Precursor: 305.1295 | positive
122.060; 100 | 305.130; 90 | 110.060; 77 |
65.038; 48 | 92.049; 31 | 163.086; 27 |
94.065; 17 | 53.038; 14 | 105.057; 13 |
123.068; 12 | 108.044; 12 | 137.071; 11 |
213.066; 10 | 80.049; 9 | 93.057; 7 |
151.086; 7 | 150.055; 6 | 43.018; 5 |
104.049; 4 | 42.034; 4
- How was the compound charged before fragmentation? [M+H]+
- Which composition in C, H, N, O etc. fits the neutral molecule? C16H17FN2O3
- Precursor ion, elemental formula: C16H18FN2O3+
- Contained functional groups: amide; methoxy; benzene ring; pyridine; aryl fluoride
- Name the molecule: 2-(4-FLUOROPHENOXY)-N-[(2-METHOXYPYRIDIN-3-YL)METHYL]-N-METHYLACETAMIDE
- Compound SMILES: COc1ncccc1CN(C)C(=O)COc1ccc(F)cc1
- Instrument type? Orbitrap ID-X, MSn scans merged into one pseudo-MS2
- Collision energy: NCE 20/30/40/60 merged
